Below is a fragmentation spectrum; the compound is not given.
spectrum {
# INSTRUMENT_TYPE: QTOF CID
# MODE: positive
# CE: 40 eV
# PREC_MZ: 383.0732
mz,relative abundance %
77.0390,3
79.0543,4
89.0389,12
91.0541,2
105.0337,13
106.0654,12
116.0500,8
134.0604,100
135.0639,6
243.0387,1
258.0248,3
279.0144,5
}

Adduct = [M+H]+
Formula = C18H17Cl2FN2O2
Rdbe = 10
Smiles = NCc1ccc(C(=O)N2CCOC(c3cc(F)c(Cl)cc3Cl)C2)cc1
